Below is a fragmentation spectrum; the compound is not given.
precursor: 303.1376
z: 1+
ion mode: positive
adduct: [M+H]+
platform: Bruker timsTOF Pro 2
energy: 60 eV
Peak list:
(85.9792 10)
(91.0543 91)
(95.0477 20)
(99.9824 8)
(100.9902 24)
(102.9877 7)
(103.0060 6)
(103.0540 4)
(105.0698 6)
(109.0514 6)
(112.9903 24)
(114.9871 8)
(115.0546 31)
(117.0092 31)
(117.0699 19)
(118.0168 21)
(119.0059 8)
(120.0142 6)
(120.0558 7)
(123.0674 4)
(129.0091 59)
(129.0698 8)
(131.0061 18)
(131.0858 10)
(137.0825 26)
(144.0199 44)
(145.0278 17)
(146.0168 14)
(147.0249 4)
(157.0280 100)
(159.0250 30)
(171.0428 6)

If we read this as [M+H]+, the neutral should be 303.1376 - 1.0073 = 302.1303 Da.
Candidates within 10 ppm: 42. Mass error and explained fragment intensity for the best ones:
C11H16F2N6O2 +0.1 ppm, 88%
C12H20FN4O2P -1.5 ppm, 86%
C16H19ClN4 +1.7 ppm, 86%
Tied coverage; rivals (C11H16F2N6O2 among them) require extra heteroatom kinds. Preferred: C16H19ClN4, +1.7 ppm, RDBE 9.
Consistent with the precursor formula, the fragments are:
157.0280 C5H6ClN4+, loss of C11H14
144.0199 C4H5ClN4+, loss of C12H15
137.0825 C6H9N4+, loss of C10H11Cl
129.0091 C4H4ClN3+, loss of C12H16N
117.0699 C9H9+, loss of C7H11ClN4
115.0546 C9H7+, loss of C7H13ClN4
112.9903 C4H2ClN2+, loss of C12H18N2
95.0477 C4H5N3+, loss of C12H15ClN
91.0543 C7H7+, loss of C9H13ClN4; benzyl/tropylium
Likely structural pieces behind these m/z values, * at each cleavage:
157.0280 *CN(*)c1ncnc(N)c1Cl
144.0199 *N(*)c1ncnc(N)c1Cl
129.0091 *c1ncnc(N)c1Cl
112.9903 *c1ncnc(*)c1Cl
Record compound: 5-chloro-6-(2-methyl-4-phenylpiperidin-1-yl)pyrimidin-4-amine [C16H19ClN4] CC1CC(c2ccccc2)CCN1c1ncnc(N)c1Cl
